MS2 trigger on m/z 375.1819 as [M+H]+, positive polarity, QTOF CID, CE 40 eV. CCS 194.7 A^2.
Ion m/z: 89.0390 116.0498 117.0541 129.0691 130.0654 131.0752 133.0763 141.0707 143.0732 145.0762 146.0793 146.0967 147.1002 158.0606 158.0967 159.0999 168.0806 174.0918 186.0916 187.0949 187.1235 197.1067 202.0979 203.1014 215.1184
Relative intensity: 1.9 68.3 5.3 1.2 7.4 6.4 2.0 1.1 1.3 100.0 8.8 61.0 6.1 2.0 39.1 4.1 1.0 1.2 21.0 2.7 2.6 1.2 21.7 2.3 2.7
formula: C22H22N4O2
smiles: N#Cc1cccc(CNC(=O)CN2CC(=O)Nc3cccc4c3C2CCC4)c1
